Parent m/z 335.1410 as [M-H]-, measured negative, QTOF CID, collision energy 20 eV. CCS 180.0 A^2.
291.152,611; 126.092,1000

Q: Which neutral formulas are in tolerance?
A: C17H21FN2O4 (-0.8 ppm), C18H25O4P (-2.3 ppm), C15H26FO5P (-5.7 ppm), C15H26F2N2S2 (-6.8 ppm), C18H19F3N2O (+9.9 ppm); 53 CHNOPSFCl formulas within 10 ppm
Q: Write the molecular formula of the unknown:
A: C17H21FN2O4
Q: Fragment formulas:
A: 291.152 C16H20FN2O2-; 126.092 C7H12NO-
Q: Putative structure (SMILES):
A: CC(NC(=O)CN1CCCCCC1=O)(C(=O)O)c1ccc(F)cc1
